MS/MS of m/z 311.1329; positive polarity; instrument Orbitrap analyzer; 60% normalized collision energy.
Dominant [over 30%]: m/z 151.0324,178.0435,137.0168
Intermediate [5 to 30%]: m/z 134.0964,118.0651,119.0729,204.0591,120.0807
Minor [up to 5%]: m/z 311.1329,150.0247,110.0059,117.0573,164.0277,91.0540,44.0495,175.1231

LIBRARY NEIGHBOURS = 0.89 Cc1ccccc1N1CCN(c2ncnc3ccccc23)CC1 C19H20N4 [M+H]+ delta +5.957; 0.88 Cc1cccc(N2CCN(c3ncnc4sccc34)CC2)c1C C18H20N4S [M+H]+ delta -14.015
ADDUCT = [M+H]+
NEUTRAL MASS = 310.1252
CANDIDATE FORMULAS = C11H17F3N4O3 (+1.1 ppm), C17H18N4S (+1.3 ppm), C16H20ClFN2O (+2.6 ppm), C6H18ClF3N8O (+3.9 ppm); 19 CHNOPSFCl formulas within 5 ppm
FORMULA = C17H18N4S
GROUPS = aniline nitrogen; benzene ring; piperazine; thiophene; pyrimidine
SMILES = C1CN(c2ncnc3ccsc23)CCN1c1cccc(C)c1
